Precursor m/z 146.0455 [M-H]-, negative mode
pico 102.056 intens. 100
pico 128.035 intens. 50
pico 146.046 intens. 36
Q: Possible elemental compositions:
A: C5H9NO4 (-2.6 ppm)
Q: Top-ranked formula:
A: C5H9NO4
Q: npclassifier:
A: Amino acids and Peptides / Small peptides
Q: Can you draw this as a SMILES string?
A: NC(CCC(=O)O)C(=O)O
Q: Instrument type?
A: Orbitrap ID-X, MSn scans merged into one pseudo-MS2
Q: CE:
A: merged NCE 20/30/40/60
